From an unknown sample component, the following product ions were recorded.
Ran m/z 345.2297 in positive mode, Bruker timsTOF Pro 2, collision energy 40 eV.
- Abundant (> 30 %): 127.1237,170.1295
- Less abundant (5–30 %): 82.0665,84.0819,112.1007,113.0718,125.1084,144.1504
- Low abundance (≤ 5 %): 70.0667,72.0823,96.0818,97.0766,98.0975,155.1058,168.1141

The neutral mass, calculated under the [M+H]+ assumption, is 345.2297 - 1.0073 = 344.2224 Da.
Of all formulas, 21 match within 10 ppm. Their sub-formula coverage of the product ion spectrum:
C12H28N10S +1.5 ppm, 100%
C19H28N4O2 +3.5 ppm, 100%
C14H29ClN8 +6.0 ppm, 100%
Fragments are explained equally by C19H28N4O2 and C12H28N10S; identified formula C19H28N4O2 (+3.5 ppm, RDBE 8).
MS2 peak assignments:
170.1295 C8H16N3O+, loss of C11H13NO
144.1504 C7H18N3+, loss of C12H11NO2
127.1237 C7H15N2+, loss of C12H14N2O2
125.1084 C7H13N2+, loss of C12H16N2O2
113.0718 C5H9N2O+, loss of C14H20N2O
112.1007 C6H12N2+, loss of C13H17N2O2
96.0818 C6H10N+, loss of C13H19N3O2
84.0819 C5H10N+, loss of C14H19N3O2
82.0665 C5H8N+, loss of C14H21N3O2
Fragment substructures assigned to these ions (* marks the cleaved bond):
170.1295 *C(=O)NCC1CN(C)CCN1C
144.1504 *NCC1CN(C)CCN1C
127.1237 *CC1CN(C)CCN1C
125.1084 *CC1CN(C)CCN1C
Structure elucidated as C#CCOc1ccc(CCNC(=O)NCC2CN(C)CCN2C)cc1; its formula is C19H28N4O2.
